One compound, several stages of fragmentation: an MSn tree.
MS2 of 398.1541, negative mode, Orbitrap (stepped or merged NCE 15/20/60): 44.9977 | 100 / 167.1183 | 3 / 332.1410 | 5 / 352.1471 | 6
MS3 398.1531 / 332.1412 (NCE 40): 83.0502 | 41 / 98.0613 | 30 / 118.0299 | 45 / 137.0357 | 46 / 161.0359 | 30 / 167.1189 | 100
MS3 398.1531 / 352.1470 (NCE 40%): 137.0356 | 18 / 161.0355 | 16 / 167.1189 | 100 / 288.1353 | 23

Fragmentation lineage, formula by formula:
C18H22F2N3O5-, minus CH3FO2 gives C17H19FN3O3-
C18H22F2N3O5-, minus CH2O2 gives C17H20F2N3O3-
1. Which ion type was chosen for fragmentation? [M+HCOO]-
2. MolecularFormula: C17H21F2N3O3
3. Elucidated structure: O=C(NC1CC1)C1CCCN(C(=O)c2cccnc2OCC(F)F)C1
